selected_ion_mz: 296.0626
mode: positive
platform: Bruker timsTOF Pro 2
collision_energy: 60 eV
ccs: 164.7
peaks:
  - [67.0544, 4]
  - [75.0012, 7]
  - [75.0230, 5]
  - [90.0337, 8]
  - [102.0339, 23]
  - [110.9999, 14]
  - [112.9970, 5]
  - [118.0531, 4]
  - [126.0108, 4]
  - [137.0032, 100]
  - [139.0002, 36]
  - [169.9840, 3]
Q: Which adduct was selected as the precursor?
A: [M+H]+
Q: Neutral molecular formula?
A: C13H14ClN3OS
Q: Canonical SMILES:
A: C1(CNc2nnc(-c3ccccc3Cl)s2)CCCO1
